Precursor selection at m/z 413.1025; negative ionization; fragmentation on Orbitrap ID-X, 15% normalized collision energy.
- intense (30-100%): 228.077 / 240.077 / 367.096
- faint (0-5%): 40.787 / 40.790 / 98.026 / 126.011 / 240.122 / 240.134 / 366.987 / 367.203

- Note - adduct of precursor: [M+HCOO]-
- Possible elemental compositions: C11H19Cl2FN8O (0.0 ppm), C19H17ClN4O2 (+0.8 ppm), C19H25ClOS2 (+2.1 ppm), C11H15F3N6O5 (-3.5 ppm), C8H23F2N6O2PS2 (+3.6 ppm); 73 CHNOPSFCl formulas within 5 ppm
- Empirical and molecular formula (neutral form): C19H17ClN4O2
- Propose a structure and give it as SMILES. O=C(NCc1nc2ccccc2[nH]1)C1CC(=O)N(c2ccc(Cl)cc2)C1
